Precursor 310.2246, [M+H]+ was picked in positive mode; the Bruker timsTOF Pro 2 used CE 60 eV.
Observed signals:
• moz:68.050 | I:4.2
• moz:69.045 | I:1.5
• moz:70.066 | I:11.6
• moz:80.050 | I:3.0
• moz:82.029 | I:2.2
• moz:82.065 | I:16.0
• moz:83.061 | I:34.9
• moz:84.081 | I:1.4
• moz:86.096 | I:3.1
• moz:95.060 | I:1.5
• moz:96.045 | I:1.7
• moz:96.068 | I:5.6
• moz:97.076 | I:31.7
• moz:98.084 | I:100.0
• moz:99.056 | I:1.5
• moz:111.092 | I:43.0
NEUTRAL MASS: 309.2165
PRECURSOR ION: C15H28N5O2+
FRAGMENTS: 111.092 C6H11N2+, 98.084 C5H10N2+, 97.076 C5H9N2+, 96.068 C5H8N2+, 83.061 C4H7N2+, 82.065 C5H8N+, 70.066 C4H8N+, 68.050 C4H6N+
FORMULA: C15H27N5O2
RDBE: 5
GROUPS: amide, tertiary amine, piperazine
SMILES: CCc1nnc(CN2CCN(CC(=O)NCC(C)C)CC2)o1
